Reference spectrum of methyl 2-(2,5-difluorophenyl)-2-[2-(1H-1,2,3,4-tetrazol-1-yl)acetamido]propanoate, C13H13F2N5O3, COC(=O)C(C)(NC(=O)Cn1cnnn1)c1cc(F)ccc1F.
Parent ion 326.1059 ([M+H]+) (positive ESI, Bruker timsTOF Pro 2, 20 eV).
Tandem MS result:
strong (>30%): 100.051 139.036 [C8H5F2+] 167.031 [C9H5F2O+] 171.062 [C9H9F2O+] 199.057 [C10H9F2O2+] 238.079
medium (5-30%): 72.056 153.030 210.085 270.105
Collision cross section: 177.2
